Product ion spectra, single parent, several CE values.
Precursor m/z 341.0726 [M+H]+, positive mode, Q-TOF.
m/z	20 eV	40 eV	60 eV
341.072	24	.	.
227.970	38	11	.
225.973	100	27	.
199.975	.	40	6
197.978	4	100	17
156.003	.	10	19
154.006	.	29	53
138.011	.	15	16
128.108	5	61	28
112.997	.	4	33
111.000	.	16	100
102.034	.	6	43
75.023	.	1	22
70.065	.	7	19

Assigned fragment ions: 225.973 C9H5ClNO2S+; 197.978 C8H5ClNOS+; 154.006 C7H5ClNO+; 128.108 C7H14NO+; 102.034 C7H4N+; 70.065 C4H8N+
Which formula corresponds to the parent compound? C15H17ClN2O3S
2D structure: CC1CN(C(=O)CSc2nc3cc(Cl)ccc3o2)CC(C)O1
Record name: 2-[(5-chloro-1,3-benzoxazol-2-yl)sulfanyl]-1-(2,6-dimethylmorpholin-4-yl)ethan-1-one
